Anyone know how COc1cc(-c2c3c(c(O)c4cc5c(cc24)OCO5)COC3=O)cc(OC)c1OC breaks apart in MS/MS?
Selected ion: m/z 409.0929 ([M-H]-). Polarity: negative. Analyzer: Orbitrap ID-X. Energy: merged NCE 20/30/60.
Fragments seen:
| # | M/Z | RelativeIntensity |
| ----- | ----- | ----- |
| 1 | 262.026 | 0.172 |
| 2 | 276.042 | 0.302 |
| 3 | 277.049 | 0.221 |
| 4 | 290.021 | 0.138 |
| 5 | 304.036 | 0.119 |
| 6 | 305.045 | 0.205 |
| 7 | 319.024 | 0.296 |
| 8 | 320.031 | 0.147 |
| 9 | 320.068 | 0.135 |
| 10 | 334.047 | 0.231 |
| 11 | 335.054 | 0.290 |
| 12 | 335.092 | 0.210 |
| 13 | 349.071 | 0.237 |
| 14 | 350.078 | 0.497 |
| 15 | 364.094 | 0.123 |
| 16 | 409.092 | 1.000 |
